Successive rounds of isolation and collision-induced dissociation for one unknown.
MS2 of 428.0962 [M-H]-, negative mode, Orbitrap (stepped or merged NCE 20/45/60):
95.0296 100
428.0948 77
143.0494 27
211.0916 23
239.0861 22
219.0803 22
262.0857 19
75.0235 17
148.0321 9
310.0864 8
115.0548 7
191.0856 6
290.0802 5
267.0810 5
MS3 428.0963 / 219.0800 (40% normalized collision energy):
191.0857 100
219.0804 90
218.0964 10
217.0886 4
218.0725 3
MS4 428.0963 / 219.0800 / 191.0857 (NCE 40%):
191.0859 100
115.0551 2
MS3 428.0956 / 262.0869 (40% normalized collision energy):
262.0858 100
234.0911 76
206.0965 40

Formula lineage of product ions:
C22H19FNO5S-, minus C6H8FNO4S gives C16H11O-, minus CO gives C15H11-
C22H19FNO5S-, minus C5H7FO3S gives C17H12NO2-
{"formula": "C22H20FNO5S", "smiles": "Cc1ccc(C(O)=C2C(=O)C(=O)N(C3CCS(=O)(=O)C3)C2c2ccccc2F)cc1"}
